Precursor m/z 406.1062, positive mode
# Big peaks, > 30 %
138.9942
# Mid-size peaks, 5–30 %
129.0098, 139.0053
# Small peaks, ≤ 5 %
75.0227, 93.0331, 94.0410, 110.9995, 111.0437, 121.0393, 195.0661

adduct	[M+H]+
candidate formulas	C17H21ClFNO7 (-0.3 ppm), C21H16ClN5O2 (-0.8 ppm), C11H19N9O4S2 (-3.0 ppm), C18H16FN3O7 (+4.2 ppm), C12H22Cl2F5N3O2 (-4.9 ppm); 89 CHNOPSFCl formulas within 5 ppm
formula	C21H16ClN5O2
precursor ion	C21H17ClN5O2+
fragments	138.9942 C7H4ClO+
smiles	COCCn1c(NC(=O)c2ccccc2Cl)c(C#N)c2nc3ccccc3nc21
name	2-chloro-N-[3-cyano-1-(2-methoxyethyl)-1H-pyrrolo[2,3-b]quinoxalin-2-yl]benzamide
instrument	Orbitrap ID-X
collision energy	60% (normalized)
